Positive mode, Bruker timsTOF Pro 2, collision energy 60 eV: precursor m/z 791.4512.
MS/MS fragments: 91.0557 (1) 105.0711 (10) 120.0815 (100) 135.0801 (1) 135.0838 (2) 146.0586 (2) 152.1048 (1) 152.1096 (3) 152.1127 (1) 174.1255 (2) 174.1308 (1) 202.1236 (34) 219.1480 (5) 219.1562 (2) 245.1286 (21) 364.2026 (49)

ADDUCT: [2M+H]+
NEUTRAL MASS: 395.2209
FORMULA: C23H29N3O3
PRECURSOR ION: C46H59N6O6+
SMILES: COCc1ccccc1CNC(=O)NCc1ccc(C(=O)N2CCCCC2)cc1
NAME: 3-{[2-(methoxymethyl)phenyl]methyl}-1-{[4-(piperidine-1-carbonyl)phenyl]methyl}urea
